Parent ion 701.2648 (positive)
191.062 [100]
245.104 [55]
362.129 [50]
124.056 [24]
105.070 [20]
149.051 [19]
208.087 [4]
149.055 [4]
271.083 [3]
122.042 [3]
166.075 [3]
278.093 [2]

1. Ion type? [2M+Na]+
2. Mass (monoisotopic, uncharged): 339.1383
3. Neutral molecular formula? C19H18FN3O2
4. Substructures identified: amide, benzene ring, aryl fluoride
5. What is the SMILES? c1(C(NC(=O)Cc2ccccc2C)c2ccccc2F)noc(C)n1
6. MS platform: Bruker timsTOF Pro 2
7. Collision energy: 60 eV
8. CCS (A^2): 264.9
